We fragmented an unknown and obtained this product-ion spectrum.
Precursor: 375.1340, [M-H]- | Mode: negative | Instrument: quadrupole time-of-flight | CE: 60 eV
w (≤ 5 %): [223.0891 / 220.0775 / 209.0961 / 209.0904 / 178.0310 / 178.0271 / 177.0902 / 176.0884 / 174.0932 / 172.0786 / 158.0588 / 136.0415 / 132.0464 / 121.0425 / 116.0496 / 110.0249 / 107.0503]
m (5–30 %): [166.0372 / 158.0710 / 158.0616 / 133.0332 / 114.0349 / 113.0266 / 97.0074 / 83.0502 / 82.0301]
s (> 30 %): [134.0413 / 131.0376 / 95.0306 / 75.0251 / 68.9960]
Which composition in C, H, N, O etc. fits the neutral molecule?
C17H20F4N2O3
Functional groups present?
amide; alcohol; benzene ring; pyrrolidine; trifluoromethyl; aryl fluoride
Propose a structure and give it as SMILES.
CC(C)C(NC(=O)c1ccccc1F)C(=O)N1CCC(O)(C(F)(F)F)C1
